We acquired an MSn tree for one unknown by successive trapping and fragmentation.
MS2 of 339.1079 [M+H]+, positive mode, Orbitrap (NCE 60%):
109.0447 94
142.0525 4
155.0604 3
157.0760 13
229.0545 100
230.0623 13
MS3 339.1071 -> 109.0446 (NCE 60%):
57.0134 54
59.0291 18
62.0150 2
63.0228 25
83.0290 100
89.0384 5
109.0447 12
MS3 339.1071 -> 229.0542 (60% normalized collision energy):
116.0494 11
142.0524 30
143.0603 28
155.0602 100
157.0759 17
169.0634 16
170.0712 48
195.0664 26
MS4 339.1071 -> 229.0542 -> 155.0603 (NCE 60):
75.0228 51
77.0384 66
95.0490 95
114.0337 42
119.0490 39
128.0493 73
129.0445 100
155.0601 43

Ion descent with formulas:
C18H16FN4S+ -(C11H10N4S)-> C7H6F+
C18H16FN4S+ -(C7H7F)-> C11H9N4S+
Formula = C18H15FN4S
Smiles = Cn1c(SCc2ccc(F)cc2)nnc1-c1c[nH]c2ccccc12
